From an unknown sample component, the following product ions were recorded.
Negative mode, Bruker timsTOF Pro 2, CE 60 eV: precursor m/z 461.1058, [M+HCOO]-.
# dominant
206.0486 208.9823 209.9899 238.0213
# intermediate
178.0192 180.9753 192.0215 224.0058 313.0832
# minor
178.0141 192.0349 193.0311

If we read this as [M+HCOO]-, the neutral should be 461.1058 - 44.9982 = 416.1076 Da.
Against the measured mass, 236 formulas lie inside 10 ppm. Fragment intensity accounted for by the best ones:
C20H21ClN4O2S +0.5 ppm, 100%
C12H17ClN10O5 +1.0 ppm, 100%
C17H16N6O7 -1.1 ppm, 100%
C13H21ClN10S2 -1.1 ppm, 100%
C13H12F4N10O2 -1.2 ppm, 100%
Peak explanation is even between C20H21ClN4O2S and C17H16N6O7. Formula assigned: C20H21ClN4O2S (+0.5 ppm, RDBE 12).
Fragment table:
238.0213 C10H9ClN3S-, loss of C11H13NO4
224.0058 C9H7ClN3S-, loss of C12H15NO4
209.9899 C8H5ClN3S-, loss of C13H17NO4
206.0486 C10H9ClN3-, loss of C11H13NO4S
Fragment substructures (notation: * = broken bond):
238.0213 *Sc1nnc(-c2ccc(Cl)cc2)n1CC
209.9899 *Sc1nnc(-c2ccc(Cl)cc2)n1*
206.0486 *c1nnc(-c2ccc(Cl)cc2)n1CC
We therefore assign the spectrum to S(CC(=O)NCc1ccc(OC)cc1)c1nnc(-c2ccc(Cl)cc2)n1CC, a compound of formula C20H21ClN4O2S.
